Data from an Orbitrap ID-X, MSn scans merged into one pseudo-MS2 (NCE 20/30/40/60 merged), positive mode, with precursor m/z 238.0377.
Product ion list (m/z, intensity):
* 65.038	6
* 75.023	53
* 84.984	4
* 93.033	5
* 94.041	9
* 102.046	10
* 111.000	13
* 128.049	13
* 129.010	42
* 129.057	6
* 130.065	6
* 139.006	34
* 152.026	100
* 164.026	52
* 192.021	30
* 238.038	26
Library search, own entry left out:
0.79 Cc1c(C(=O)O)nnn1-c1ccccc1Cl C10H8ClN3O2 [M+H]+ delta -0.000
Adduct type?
[M+H]+
Exact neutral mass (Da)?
237.0305
Candidate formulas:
C10H8ClN3O2 (-0.3 ppm), C7H11NO6S (-1.2 ppm), C6H9FN3O4P (-4.4 ppm); 10 CHNOPSFCl formulas within 5 ppm
What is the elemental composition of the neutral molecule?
C10H8ClN3O2
Which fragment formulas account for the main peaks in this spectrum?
111.000 C6H4Cl+; 75.023 C6H3+
Index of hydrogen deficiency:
8
Enter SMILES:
Cc1c(C(=O)O)nnn1-c1cccc(Cl)c1
Compound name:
1-(3-chlorophenyl)-5-methyl-1H-1,2,3-triazole-4-carboxylic acid
